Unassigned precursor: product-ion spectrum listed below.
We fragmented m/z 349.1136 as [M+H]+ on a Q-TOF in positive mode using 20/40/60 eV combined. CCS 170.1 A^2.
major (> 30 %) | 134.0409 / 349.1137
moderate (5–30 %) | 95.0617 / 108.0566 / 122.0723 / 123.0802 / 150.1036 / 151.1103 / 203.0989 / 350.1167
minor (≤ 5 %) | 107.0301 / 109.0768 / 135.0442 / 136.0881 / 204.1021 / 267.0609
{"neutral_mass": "348.1056", "precursor_ion": "C16H18FN4O2S+", "fragments": "134.0409 C8H5FN+; 107.0301 C7H4F+", "formula": "C16H17FN4O2S", "rdbe": "10", "groups": "nitrile, sulfonamide, benzene ring, pyrrolidine, pyrazole, aryl fluoride", "smiles": "Cn1cc(C2CCCN2S(=O)(=O)Cc2cc(C#N)ccc2F)cn1"}
